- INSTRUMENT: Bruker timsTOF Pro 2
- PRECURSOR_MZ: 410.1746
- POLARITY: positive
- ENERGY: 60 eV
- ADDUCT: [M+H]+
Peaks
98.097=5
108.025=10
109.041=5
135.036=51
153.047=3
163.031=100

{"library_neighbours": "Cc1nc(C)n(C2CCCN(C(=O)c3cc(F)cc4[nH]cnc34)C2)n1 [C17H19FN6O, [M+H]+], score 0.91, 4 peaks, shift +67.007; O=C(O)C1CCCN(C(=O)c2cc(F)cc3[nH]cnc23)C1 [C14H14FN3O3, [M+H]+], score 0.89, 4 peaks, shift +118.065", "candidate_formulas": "C20H20FN7O2 (+2.6 ppm), C20H29ClN3O2P (-3.1 ppm), C23H19N7O (+5.4 ppm), C14H24F5N3O5 (+9.1 ppm), C18H26F3NO6 (-9.5 ppm); 121 CHNOPSFCl formulas within 10 ppm", "formula": "C20H20FN7O2", "precursor_ion": "C20H21FN7O2+", "rdbe": "14", "groups": "amide, benzene ring, imidazole, pyrazole, aryl fluoride", "smiles": "C1CCCC(c2noc(-c3cnn(C)c3)n2)N(C(=O)c2cc(F)cc3[nH]cnc23)C1"}
